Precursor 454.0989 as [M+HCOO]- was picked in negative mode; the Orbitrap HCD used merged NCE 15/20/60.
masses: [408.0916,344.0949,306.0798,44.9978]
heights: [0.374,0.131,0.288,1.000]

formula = C19H18ClF2N3O3
precursor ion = C20H19ClF2N3O5-
fragments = 408.0916 C19H17ClF2N3O3-, 44.9978 CHO2-
neutral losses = CH2O2 (formic acid from the adduct) to 408.0916
smiles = NC1CN(c2c(F)cc3c(=O)c(C(=O)O)cn(C4CC4F)c3c2Cl)CC12CC2
name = Sitafloxacin
